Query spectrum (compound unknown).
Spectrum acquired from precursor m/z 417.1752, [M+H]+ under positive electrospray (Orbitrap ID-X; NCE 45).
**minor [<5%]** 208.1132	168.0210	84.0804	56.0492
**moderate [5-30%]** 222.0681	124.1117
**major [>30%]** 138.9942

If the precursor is [M+H]+, then M = 417.1752 - 1.0073 = 416.1679 Da.
Of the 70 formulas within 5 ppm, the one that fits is C23H26ClFN2O2 (+3.0 ppm, RDBE 11).
So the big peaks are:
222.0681 C12H13ClNO+, loss of C11H14FNO
208.1132 C12H15FNO+, loss of C11H12ClNO
124.1117 C8H14N+, loss of C15H13ClFNO2
84.0804 C5H10N+, loss of C18H17ClFNO2; tetrahydropyridinium (piperidine type)
Candidate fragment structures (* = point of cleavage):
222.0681 *C1CCN(C(=O)c2ccc(Cl)cc2)CC1
208.1132 *C(*)N1CCC(Oc2ccccc2F)CC1
In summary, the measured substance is O(c1ccccc1F)C1CCN(C2CCN(C(=O)c3ccc(Cl)cc3)CC2)CC1, of composition C23H26ClFN2O2.
